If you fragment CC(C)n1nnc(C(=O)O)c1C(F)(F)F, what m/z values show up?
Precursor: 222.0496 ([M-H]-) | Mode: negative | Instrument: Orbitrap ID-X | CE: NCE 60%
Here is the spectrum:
| mass | rel. int. | assignment |
| ----- | ----- | ----- |
| 110.041 | 10 |  |
| 106.998 | 15 |  |
| 92.995 | 5 |  |
| 90.034 | 8 |  |
| 88.000 | 11 |  |
| 80.050 | 14 |  |
| 68.995 | 100 | CF3- |
| 63.024 | 5 |  |
| 57.014 | 4 |  |
| 50.003 | 7 |  |
| 40.019 | 2 |  |
